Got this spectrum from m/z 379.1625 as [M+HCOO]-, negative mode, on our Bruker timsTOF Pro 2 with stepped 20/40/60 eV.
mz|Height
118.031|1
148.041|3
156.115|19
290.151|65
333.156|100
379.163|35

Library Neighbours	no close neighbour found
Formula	C16H22N4O4
Rdbe	8
Smiles	NC(=O)NCC1CCCN(C(=O)NCc2ccc3c(c2)OCO3)C1
